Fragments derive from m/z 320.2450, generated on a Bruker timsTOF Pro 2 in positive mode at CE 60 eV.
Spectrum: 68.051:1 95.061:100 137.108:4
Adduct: [M+H]+
Fragments: 137.108 C8H13N2+; 95.061 C5H7N2+
Formula: C17H29N5O
Rdbe: 6
Smiles: c1(CN2CCC(N3CCCNC3=O)CC2)cn(C(C)C)nc1C
Name: 1-(1-{[3-methyl-1-(propan-2-yl)-1H-pyrazol-4-yl]methyl}piperidin-4-yl)-1,3-diazinan-2-one
